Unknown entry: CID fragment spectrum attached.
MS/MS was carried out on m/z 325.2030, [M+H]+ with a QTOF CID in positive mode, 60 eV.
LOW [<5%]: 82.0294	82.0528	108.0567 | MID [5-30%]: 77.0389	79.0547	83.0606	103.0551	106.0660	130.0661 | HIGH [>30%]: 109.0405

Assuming [M+H]+, what neutral mass results? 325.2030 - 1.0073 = 324.1957 Da.
Only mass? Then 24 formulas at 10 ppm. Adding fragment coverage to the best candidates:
C16H25FN4O2 -1.3 ppm, 93%
C19H24N4O +2.2 ppm, 93%
C17H29N2O2P -2.9 ppm, 92%
C18H29ClN2O -3.4 ppm, 81%
C16H28N4OS -8.2 ppm, 93%
Coverage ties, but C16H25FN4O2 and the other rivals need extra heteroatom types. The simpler C19H24N4O is right (+2.2 ppm; RDBE 10).
Product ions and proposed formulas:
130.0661 C9H8N+, loss of C10H17N3O
109.0405 C5H5N2O+, loss of C14H20N2
106.0660 C7H8N+, loss of C12H17N3O
103.0551 C8H7+, loss of C11H18N4O
83.0606 C4H7N2+, loss of C15H18N2O
82.0528 C4H6N2+, loss of C15H19N2O
82.0294 C4H4NO+, loss of C15H21N3
79.0547 C6H7+, loss of C13H18N4O
77.0389 C6H5+, loss of C13H20N4O; phenyl
Confirmed: CCC(CC)n1ncc(C(=O)NC(CC#N)c2ccccc2)c1C (C19H24N4O).
Isomers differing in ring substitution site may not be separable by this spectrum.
